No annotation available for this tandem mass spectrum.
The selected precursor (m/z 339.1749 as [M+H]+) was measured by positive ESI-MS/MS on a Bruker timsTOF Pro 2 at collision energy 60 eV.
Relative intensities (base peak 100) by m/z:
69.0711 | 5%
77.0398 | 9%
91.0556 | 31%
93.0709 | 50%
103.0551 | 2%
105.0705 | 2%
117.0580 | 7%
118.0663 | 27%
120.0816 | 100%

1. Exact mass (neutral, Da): 338.1664
2. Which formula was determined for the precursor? C17H27N2O3S+
3. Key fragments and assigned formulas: 120.0816 C8H10N+, 93.0709 C7H9+, 91.0556 C7H7+
4. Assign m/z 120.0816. C8H10N+
5. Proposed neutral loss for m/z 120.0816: C9H17NO3S
6. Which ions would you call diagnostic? 91.0556 = benzyl/tropylium; 77.0398 = phenyl
7. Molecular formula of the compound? C17H26N2O3S
8. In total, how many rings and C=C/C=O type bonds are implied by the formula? 6
9. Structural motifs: amide; sulfonamide; benzene ring
10. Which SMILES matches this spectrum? CC(C)NS(=O)(=O)Cc1ccccc1CNC(=O)C1CCCC1
11. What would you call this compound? N-[(2-{[(propan-2-yl)sulfamoyl]methyl}phenyl)methyl]cyclopentanecarboxamide
